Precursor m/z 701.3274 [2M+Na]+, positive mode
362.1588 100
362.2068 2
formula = C18H21N5O2
precursor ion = C36H42N10NaO4+
instrument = Bruker timsTOF Pro 2
collision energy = 20 eV
ccs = 234.8
